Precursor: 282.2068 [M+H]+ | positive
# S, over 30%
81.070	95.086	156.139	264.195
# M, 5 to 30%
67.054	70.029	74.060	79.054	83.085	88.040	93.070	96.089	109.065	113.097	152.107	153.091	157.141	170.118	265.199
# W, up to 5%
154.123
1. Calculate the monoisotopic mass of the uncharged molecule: 281.1991
2. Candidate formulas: C9H27N7OS (-0.9 ppm), C16H27NO3 (+1.5 ppm), C11H28ClN5O (+4.6 ppm), C10H28N5O2P (+5.2 ppm); 8 CHNOPSFCl formulas within 10 ppm
3. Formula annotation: C16H27NO3
4. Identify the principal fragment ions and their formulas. 264.195 C16H26NO2+; 170.118 C9H16NO2+; 156.139 C9H18NO+; 95.086 C7H11+; 81.070 C6H9+
5. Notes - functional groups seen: amide; alcohol; morpholine
6. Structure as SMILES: O=C(CCC1(O)CCC1)N1CCOC2(CCCCC2)C1
7. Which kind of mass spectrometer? Bruker timsTOF Pro 2
8. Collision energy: 40 eV
9. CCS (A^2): 169.9
